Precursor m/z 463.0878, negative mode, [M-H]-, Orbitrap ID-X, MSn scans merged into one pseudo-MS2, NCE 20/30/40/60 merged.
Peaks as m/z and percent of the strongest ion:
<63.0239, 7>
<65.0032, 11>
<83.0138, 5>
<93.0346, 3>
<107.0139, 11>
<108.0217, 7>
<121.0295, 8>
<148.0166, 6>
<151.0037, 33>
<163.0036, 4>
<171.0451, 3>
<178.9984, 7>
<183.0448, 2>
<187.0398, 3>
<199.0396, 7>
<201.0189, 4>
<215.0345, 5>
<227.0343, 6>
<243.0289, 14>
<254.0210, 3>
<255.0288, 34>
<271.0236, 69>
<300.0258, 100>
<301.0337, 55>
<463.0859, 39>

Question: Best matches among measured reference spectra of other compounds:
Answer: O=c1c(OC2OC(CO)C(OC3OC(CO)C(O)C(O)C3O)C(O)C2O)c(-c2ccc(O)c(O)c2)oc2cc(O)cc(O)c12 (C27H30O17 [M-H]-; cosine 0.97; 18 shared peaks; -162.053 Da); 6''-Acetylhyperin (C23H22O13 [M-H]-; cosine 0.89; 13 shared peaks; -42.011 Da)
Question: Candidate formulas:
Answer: C21H20O12 (-0.9 ppm), C14H23ClF2N4O7S (+1.4 ppm), C17H17ClN8O6 (-1.9 ppm); 210 CHNOPSFCl formulas within 5 ppm
Question: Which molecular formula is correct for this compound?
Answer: C21H20O12
Question: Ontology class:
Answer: Flavonoid glycosides
Question: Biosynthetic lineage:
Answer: Shikimates and Phenylpropanoids > Flavonoids
Question: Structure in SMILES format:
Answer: O=c1c(OC2OC(CO)C(O)C(O)C2O)c(-c2ccc(O)c(O)c2)oc2cc(O)cc(O)c12
Question: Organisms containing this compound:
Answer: Hypericum perforatum, Malus pumila, Malus domestica, among others
